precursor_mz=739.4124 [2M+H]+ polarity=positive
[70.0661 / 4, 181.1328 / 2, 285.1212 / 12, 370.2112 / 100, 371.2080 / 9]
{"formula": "C19H26F3N3O", "fragments": "285.1212 C14H16F3N2O+, 70.0661 C4H8N+", "smiles": "O=C(NCc1ccccc1CC(F)(F)F)NC1CC(N2CCCCC2)C1", "instrument": "Bruker timsTOF Pro 2", "collision_energy": "20/40/60 eV combined", "ccs": "271.4"}
